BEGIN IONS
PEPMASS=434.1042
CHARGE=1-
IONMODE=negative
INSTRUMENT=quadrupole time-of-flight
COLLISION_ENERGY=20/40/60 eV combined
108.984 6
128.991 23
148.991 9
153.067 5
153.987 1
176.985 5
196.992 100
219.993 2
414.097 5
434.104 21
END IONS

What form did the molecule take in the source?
[M-H]-
Possible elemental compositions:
C19H19ClFN5O4 (+1.2 ppm), C28H13N5O (-1.2 ppm), C15H26ClF3N3O2PS (-2.1 ppm), C12H23F6N3O3S2 (+6.8 ppm); 239 CHNOPSFCl formulas within 10 ppm
Which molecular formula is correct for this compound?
C19H19ClFN5O4
Substructure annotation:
amide; imide; urea; benzene ring; aryl fluoride; aryl chloride
Inferred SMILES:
O=C(CCN1C(=O)NC2(CCCC2)C1=O)NCc1noc(-c2ccc(Cl)cc2F)n1
